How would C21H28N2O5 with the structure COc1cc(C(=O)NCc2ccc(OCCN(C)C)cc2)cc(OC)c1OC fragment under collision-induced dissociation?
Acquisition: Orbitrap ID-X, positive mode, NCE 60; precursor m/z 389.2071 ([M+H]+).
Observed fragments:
> 30 %: 72.0803 [C4H10N+]. 5–30 %: 44.0493 [C2H6N+]	70.0647 [C4H8N+]. ≤ 5 %: 42.0337 [C2H4N+]	195.0648 [C10H11O4+].
